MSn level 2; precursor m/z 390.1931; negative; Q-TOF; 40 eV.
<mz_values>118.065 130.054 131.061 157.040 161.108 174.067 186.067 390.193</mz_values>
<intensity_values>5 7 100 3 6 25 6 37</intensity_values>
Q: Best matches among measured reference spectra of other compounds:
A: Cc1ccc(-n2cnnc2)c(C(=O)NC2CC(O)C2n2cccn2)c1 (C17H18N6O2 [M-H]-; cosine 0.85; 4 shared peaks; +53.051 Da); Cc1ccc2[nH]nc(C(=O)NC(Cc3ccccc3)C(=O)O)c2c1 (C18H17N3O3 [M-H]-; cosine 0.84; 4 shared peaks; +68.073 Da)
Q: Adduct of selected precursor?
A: [M-H]-
Q: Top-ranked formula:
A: C22H25N5O2
Q: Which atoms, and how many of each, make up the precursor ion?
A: C22H24N5O2-
Q: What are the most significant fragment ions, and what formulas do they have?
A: 186.067 C10H8N3O-, 174.067 C9H8N3O-, 161.108 C10H13N2-, 157.040 C9H5N2O-, 131.061 C8H7N2-, 130.054 C8H6N2-, 118.065 C8H8N-
Q: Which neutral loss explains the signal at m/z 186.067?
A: C12H16N2O
Q: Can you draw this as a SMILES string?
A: O=C(Cc1ccc2cn[nH]c2c1)NCCC(=O)N1CCN(c2ccccc2)CC1
